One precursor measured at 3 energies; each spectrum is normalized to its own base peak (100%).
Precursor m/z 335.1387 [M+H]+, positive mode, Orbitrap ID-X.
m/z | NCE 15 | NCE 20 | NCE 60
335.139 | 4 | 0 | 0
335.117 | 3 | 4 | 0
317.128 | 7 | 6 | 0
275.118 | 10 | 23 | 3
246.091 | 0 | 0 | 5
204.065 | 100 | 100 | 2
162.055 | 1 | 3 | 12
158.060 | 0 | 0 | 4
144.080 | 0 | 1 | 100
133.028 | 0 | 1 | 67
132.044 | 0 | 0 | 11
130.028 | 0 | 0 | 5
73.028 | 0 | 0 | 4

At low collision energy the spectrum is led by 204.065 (C11H10NO3+); at high energy, 144.080 (C10H10N+) takes over.
Q: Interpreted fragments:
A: 275.118 C18H15N2O+, 204.065 C11H10NO3+, 162.055 C9H8NO2+, 144.080 C10H10N+, 132.044 C8H6NO+
Q: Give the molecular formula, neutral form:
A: C20H18N2O3
Q: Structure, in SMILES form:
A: Cc1[nH]c2ccccc2c1C1c2ccccc2C(=O)N1CCC(=O)O
